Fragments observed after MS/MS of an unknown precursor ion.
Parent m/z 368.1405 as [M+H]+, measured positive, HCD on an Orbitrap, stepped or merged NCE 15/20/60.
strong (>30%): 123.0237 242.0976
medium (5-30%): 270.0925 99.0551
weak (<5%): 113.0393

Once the [M+H]+ adduct is accounted for, M = 368.1405 - 1.0073 = 367.1332 Da.
Accurate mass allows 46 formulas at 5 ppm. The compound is C20H18FN3O3 (0.0 ppm, 13 rings plus double bonds).
So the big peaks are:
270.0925 C16H13FNO2+, loss of C4H6N2O
242.0976 C15H13FNO+, loss of C5H6N2O2
123.0237 C7H4FO+, loss of C13H15N3O2
99.0551 C4H7N2O+, loss of C16H12FNO2
So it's Cc1cc(NC(=O)C(Cc2ccccc2)NC(=O)c2ccc(F)cc2)no1, which fits C20H18FN3O3.
